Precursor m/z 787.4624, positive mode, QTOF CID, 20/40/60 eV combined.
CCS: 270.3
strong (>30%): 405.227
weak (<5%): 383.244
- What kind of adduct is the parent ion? [2M+Na]+
- Formula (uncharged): C22H30N4O2
- For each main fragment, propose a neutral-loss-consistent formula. 405.227 C22H30N4NaO2+
- Sum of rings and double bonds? 10
